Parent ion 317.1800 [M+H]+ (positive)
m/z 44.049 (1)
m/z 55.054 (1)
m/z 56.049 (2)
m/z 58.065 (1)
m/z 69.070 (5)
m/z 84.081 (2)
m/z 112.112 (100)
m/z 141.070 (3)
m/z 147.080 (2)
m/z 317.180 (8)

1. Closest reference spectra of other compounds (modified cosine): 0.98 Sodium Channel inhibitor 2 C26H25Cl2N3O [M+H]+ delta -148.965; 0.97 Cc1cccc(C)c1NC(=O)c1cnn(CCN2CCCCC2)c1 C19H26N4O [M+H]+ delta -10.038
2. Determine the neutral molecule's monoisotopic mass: 316.1722
3. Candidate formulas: C18H30Cl2 (+0.8 ppm), C11H23F3N4O3 (+1.6 ppm), C17H24N4S (+1.8 ppm), C16H26ClFN2O (+3.0 ppm), C15H26FN2O2P (+3.6 ppm); 10 CHNOPSFCl formulas within 5 ppm
4. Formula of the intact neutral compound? C17H24N4S
5. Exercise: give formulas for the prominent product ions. 112.112 C7H14N+; 69.070 C5H9+
6. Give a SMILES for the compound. Cc1ccc(-c2nnc(SCCN3CCCCC3)n2C)cc1
7. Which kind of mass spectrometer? Orbitrap ID-X
8. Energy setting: merged NCE 20/30/60
